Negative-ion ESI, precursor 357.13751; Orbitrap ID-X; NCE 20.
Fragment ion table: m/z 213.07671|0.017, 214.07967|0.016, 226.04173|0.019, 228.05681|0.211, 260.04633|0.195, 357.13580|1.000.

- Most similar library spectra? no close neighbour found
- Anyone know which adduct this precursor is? [M-H]-
- Possible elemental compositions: C20H23ClN2O2 (-0.1 ppm), C18H19FN4O3 (+1.9 ppm), C13H23ClN8S (-2.0 ppm), C9H24FN8O2PS (-4.7 ppm); 36 CHNOPSFCl formulas within 5 ppm
- Molecular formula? C20H23ClN2O2
- Notes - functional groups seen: amide, alcohol, benzene ring, indole, aryl chloride
- Annotation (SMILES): CC(C(=O)NC(CO)C(C)C)c1ccc2c(c1)[nH]c1ccc(Cl)cc12
